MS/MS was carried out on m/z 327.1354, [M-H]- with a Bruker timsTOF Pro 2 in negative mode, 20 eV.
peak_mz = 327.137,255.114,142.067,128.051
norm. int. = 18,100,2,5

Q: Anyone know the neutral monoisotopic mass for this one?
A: 328.1423
Q: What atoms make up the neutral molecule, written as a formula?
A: C18H20N2O4
Q: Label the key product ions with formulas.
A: 255.114 C15H15N2O2-, 128.051 C9H6N-
Q: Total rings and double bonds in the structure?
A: 10
Q: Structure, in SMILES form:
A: O=C(O)CCN(CC1CCCO1)C(=O)c1nccc2ccccc12
Q: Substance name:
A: 3-[1-(isoquinolin-1-yl)-N-[(oxolan-2-yl)methyl]formamido]propanoic acid
